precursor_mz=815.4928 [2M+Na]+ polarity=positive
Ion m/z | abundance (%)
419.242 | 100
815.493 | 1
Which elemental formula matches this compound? C23H32N4O2
Instrument: Bruker timsTOF Pro 2
Energy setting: 20 eV
Collision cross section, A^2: 285.4
